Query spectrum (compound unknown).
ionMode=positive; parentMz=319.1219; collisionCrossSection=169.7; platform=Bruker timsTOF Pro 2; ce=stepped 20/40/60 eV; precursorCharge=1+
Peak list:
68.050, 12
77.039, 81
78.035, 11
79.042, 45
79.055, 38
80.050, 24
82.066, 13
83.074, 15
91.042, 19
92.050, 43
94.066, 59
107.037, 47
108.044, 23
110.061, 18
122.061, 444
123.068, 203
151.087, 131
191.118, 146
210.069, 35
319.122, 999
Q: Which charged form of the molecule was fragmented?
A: [M+H]+
Q: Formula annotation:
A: C17H19ClN2O2
Q: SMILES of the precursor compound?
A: COc1cccc(CN2CCC(Oc3ccccc3Cl)C2)n1
